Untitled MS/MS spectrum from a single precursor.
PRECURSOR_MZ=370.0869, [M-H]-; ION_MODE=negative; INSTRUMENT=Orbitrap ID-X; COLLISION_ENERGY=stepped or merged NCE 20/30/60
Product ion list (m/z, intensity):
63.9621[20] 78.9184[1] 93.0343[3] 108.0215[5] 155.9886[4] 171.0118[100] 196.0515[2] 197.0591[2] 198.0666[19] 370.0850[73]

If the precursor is [M-H]-, then M = 370.0869 + 1.0073 = 371.0942 Da.
Of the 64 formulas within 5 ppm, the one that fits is C18H17N3O4S (+0.5 ppm, RDBE 12).
Main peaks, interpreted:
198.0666 C11H8N3O-, loss of C7H8O3S
171.0118 C7H7O3S-, loss of C11H9N3O
155.9886 C6H4O3S-, loss of C12H12N3O
93.0343 C6H5O-, loss of C12H11N3O3S
63.9621 O2S-, loss of C18H16N3O2
What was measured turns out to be COc1ccc(S(=O)(=O)Nc2cccnc2Nc2ccc(O)cc2)cc1, i.e. C18H17N3O4S.
Compound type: Benzenesulfonamides
